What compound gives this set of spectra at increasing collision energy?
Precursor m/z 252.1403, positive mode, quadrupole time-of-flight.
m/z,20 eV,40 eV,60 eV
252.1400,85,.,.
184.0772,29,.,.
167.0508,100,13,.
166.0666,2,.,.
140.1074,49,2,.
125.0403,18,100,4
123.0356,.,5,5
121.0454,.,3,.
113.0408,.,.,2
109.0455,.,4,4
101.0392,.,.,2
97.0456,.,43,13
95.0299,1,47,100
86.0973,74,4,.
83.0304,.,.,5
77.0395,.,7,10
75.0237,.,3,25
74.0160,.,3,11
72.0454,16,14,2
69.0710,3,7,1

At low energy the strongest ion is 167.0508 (C9H8FO2+), but at high energy 95.0299 (C6H4F+) outgrows it.
Adduct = [M+H]+
Fragments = 184.0772 C9H11FNO2+; 167.0508 C9H8FO2+; 140.1074 C8H14NO+; 125.0403 C7H6FO+; 97.0456 C6H6F+; 95.0299 C6H4F+; 86.0973 C5H12N+; 72.0454 C3H6NO+
Formula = C14H18FNO2
Smiles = O=C(CCOc1ccc(F)cc1)NC1CCCC1
